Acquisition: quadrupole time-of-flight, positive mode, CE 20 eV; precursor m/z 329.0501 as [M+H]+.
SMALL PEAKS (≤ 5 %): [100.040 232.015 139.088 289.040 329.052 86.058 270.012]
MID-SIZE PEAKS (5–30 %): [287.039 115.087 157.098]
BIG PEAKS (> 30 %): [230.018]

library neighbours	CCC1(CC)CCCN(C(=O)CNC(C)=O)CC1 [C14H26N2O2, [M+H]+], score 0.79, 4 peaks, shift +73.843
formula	C13H17BrN2O3
fragments	287.039 C11H16BrN2O2+, 230.018 C9H13BrNO+, 157.098 C7H13N2O2+, 115.087 C5H11N2O+, 100.040 C4H6NO2+
neutral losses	C2H2O (ketene) to 287.039
groups	amide, benzene ring, aryl bromide
smiles	CC(=O)NCC(=O)NCC(C)Oc1ccccc1Br
